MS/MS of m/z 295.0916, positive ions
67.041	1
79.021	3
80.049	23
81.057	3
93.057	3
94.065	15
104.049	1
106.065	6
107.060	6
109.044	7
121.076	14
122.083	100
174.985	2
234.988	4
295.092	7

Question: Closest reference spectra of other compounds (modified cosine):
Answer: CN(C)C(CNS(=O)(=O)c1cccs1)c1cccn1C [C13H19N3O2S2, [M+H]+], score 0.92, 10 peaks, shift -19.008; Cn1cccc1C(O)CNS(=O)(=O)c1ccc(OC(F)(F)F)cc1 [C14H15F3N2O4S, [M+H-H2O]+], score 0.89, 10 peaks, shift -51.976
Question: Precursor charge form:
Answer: [M+H-H2O]+
Question: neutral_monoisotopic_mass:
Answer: 312.0944
Question: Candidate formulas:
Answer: C14H17FN2O3S (+1.6 ppm), C12H19F3N2S2 (+2.3 ppm), C19H14F2O2 (-4.2 ppm); 28 CHNOPSFCl formulas within 5 ppm
Question: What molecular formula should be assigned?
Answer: C14H17FN2O3S
Question: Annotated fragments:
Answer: 122.083 C7H10N2+, 121.076 C7H9N2+, 109.044 C7H6F+, 107.060 C6H7N2+, 106.065 C7H8N+, 94.065 C6H8N+, 81.057 C5H7N+, 80.049 C5H6N+
Question: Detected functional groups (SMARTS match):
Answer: alcohol; sulfonamide; benzene ring; aryl fluoride
Question: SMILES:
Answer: Cc1cc(F)ccc1S(=O)(=O)NCC(O)c1cccn1C
Question: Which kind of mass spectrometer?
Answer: Orbitrap ID-X
Question: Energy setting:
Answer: merged NCE 15/20/60
